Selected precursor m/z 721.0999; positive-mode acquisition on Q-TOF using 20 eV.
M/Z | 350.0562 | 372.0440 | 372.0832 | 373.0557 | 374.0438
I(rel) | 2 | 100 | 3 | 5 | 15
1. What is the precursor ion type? [2M+Na]+
2. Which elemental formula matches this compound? C15H15N3O3S2
